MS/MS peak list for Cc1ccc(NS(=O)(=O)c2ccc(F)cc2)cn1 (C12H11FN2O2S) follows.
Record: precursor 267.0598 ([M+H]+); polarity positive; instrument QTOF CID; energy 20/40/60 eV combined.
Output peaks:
mz,intensity,formula
267.061,90,C12H12FN2O2S+
249.050,3,C12H10FN2OS+
201.083,13,
200.075,3,
158.992,13,C6H4FO2S+
108.069,100,C6H8N2+
95.029,22,C6H4F+
92.050,4,C6H6N+
81.057,39,
80.050,74,C5H6N+
75.023,5,C6H3+
74.015,2,C6H2+
Ion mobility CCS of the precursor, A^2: 155.4
